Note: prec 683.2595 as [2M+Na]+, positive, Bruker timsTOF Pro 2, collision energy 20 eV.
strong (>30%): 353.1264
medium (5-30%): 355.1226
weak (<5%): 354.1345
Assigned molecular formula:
C13H22N4O4S
Looking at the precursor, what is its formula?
C26H44N8NaO8S2+
